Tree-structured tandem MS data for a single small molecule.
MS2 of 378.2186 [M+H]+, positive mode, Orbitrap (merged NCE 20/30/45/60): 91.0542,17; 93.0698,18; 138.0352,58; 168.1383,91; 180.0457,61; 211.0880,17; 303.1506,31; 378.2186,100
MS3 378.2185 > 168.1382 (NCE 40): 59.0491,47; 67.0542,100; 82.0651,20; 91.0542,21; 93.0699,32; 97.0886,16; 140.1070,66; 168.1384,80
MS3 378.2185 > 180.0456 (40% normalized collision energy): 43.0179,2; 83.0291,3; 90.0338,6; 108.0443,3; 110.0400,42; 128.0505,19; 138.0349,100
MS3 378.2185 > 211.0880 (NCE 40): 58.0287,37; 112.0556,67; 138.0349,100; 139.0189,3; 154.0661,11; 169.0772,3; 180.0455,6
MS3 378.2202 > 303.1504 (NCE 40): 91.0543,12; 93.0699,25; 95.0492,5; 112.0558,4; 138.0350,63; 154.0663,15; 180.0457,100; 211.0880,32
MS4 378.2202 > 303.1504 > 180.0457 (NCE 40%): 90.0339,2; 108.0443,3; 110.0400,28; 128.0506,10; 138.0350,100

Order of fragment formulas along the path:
C20H29FN3O3+ -(C10H11FN2O2)-> C10H18NO+
C20H29FN3O3+ -(C11H22N2O)-> C9H7FNO2+
C20H29FN3O3+ -(C10H17NO)-> C10H12FN2O2+
C20H29FN3O3+ -(C3H9NO)-> C17H20FN2O2+ -(C8H13N)-> C9H7FNO2+
Formula: C20H28FN3O3
Smiles: COCCN1C2CCC1CC(N(C)C(=O)c1ccc(NC(C)=O)c(F)c1)C2
